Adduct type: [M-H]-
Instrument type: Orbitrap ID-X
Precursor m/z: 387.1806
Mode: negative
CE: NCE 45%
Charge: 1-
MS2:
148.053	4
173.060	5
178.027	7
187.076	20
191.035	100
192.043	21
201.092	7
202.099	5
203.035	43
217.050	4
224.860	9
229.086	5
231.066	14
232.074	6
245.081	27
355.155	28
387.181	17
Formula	C22H28O6
Groups	carboxylic acid; lactone; phenol; methoxy; benzene ring
Smiles	O=C(O)CCC(C)=CCCC(C)=CCc1c(O)c2c(c(C)c1OC)COC2=O
Name	Mycophenolic acid IV
